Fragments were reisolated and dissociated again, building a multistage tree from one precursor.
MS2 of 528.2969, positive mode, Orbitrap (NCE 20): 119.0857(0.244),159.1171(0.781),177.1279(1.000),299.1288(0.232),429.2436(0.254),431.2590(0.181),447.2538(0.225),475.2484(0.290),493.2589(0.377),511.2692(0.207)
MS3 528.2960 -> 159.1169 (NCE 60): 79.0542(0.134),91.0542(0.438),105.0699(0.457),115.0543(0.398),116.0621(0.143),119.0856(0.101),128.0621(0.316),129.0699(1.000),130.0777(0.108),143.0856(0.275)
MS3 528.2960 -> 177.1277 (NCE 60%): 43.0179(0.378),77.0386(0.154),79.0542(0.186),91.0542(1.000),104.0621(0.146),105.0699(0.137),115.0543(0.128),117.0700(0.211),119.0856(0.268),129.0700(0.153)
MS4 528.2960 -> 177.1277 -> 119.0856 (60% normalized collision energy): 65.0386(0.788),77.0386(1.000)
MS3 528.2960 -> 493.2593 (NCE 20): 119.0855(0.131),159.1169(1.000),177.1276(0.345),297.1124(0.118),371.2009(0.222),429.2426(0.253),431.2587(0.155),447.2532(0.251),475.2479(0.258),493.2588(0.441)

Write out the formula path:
C30H42NO7+ -(C18H27NO7)-> C12H15+
C30H42NO7+ -(C18H25NO6)-> C12H17O+ -(C3H6O)-> C9H11+
C30H42NO7+ -(H5NO)-> C30H37O6+
What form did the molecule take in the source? [M+NH4]+
Assigned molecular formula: C30H38O7
Biosynthetic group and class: Terpenoids / Sesquiterpenoids / Pseudoguaiane sesquiterpenoids
Write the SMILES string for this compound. C=C1C(=O)OC2CC(C)C3(O)C=C(C(C)=O)C4(CC3CC12)C(=O)OC1CC(C)C(CCC(C)=O)=CCC14
